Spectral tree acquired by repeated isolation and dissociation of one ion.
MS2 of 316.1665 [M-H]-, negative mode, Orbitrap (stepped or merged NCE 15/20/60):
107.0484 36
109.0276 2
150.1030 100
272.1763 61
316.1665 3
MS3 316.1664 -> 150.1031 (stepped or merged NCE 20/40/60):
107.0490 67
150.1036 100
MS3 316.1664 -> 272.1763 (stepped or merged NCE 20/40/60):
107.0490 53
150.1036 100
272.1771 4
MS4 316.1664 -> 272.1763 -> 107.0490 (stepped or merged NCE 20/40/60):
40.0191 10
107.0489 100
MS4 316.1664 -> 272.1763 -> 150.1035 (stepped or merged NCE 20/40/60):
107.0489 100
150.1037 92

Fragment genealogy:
C17H22N3O3- -(C9H10O3)-> C8H12N3-
C17H22N3O3- -(CO2)-> C16H22N3O- -(C11H17O)-> C5H5N3-
C17H22N3O3- -(CO2)-> C16H22N3O- -(C8H10O)-> C8H12N3-
Q: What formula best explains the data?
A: C17H23N3O3
Q: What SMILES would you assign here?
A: CC(C)Cc1ncc(NC(=O)C2(C(=O)O)CC3(CCC3)C2)cn1
